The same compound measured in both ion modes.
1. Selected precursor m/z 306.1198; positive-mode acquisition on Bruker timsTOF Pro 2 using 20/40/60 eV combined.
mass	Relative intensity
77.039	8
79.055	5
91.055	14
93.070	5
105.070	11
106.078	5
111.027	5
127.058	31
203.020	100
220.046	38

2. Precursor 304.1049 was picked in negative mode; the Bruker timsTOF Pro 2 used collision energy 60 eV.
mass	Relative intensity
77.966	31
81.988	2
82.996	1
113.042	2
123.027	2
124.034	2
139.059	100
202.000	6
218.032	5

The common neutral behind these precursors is 305.1125 from 306.1198 as [M+H]+, 305.1122 from 304.1049 as [M-H]-.
Formula	C13H23NO3S2
Fragments	from the [M+H]+ precursor, 220.046 C8H14NO2S2+; 203.020 C8H11O2S2+; 127.058 C7H11S+
Smiles	CC(C)C(CO)NS(=O)(=O)c1ccc(C(C)(C)C)s1
